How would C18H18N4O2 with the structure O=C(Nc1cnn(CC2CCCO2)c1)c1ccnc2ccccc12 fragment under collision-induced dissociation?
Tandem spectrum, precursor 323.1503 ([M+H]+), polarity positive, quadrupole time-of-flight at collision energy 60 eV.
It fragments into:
mz	rel. int.	label
101.0395	7
102.0469	9
128.0503	28	C9H6N+
129.0580	100	C9H7N+
146.0612	5
